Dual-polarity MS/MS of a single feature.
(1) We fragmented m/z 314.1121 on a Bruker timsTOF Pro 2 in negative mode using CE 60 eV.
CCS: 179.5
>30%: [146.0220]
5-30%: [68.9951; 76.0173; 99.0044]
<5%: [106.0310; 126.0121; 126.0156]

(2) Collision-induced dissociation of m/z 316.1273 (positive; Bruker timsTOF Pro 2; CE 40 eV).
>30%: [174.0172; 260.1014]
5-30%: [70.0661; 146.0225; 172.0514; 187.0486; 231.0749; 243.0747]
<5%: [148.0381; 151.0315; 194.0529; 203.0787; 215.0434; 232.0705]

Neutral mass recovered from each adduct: 315.1194 from 314.1121 as [M-H]-; 315.1200 from 316.1273 as [M+H]+.
Question: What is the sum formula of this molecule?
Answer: C14H16F3N3O2
Question: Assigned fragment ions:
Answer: from the [M-H]- precursor, 146.0220 C6H3F3N-, 76.0173 C5H2N-, 68.9951 CF3-
Question: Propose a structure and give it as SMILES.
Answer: CCC(=O)N1CCC(NC(=O)c2ccncc2C(F)(F)F)C1
